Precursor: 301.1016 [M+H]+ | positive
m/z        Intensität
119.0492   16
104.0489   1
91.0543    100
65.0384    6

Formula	C16H16N2O2S
Smiles	Cc1ccccc1C(=O)Nc1sc2c(c1C(N)=O)CCC2
Name	2-(2-methylbenzamido)-4H,5H,6H-cyclopenta[b]thiophene-3-carboxamide
Instrument	Bruker timsTOF Pro 2
Collision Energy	60 eV
Ccs	168.2
